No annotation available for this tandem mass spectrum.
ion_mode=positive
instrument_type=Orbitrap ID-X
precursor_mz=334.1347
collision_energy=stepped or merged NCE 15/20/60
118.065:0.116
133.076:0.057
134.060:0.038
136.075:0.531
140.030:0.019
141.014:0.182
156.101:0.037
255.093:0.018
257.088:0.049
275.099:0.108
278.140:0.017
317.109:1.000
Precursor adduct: [M+NH4]+
Assign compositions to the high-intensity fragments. 317.109 C17H15F2N2O2+; 275.099 C15H13F2N2O+; 141.014 C7H3F2O+; 133.076 C8H9N2+; 118.065 C8H8N+
Determine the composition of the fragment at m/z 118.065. C8H8N+
Losses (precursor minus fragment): H3N (ammonia from the adduct) to 317.109
Molecular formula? C17H14F2N2O2
Which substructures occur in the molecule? amide, benzene ring, aryl fluoride
Canonical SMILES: CC(=O)N1CCc2ccc(NC(=O)c3c(F)cccc3F)cc21
